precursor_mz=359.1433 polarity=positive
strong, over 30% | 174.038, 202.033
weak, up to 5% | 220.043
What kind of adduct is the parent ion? [M+H]+
Possible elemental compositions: C10H23ClN6O6 (-2.1 ppm), C19H22N2O3S (+2.5 ppm), C19H19FN2O4 (+8.8 ppm); 89 CHNOPSFCl formulas within 10 ppm
Formula: C19H22N2O3S
What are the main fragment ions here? 202.033 C11H8NOS+, 174.038 C10H8NS+
Moieties: carboxylic acid; amide; benzene ring; piperidine; thiazole
Any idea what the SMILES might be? Cc1csc(-c2cccc(C(=O)N3CCCC(CCC(=O)O)C3)c2)n1
Putative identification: 3-{1-[3-(4-methyl-1,3-thiazol-2-yl)benzoyl]piperidin-3-yl}propanoic acid
MS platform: Bruker timsTOF Pro 2
CE: 40 eV
CCS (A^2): 182.8
